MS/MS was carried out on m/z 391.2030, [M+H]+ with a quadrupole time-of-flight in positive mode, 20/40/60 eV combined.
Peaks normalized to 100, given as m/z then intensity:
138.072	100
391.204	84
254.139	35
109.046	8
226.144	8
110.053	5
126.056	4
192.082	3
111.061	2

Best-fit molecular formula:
C21H27FN2O4
Which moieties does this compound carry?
amide, lactam, benzene ring, aryl fluoride
What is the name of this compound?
4-{3,8-dioxa-11-azaspiro[5.6]dodecane-11-carbonyl}-1-(3-fluoro-4-methylphenyl)pyrrolidin-2-one
Q: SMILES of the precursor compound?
Cc1ccc(N2CC(C(=O)N3CCOCC4(CCOCC4)C3)CC2=O)cc1F
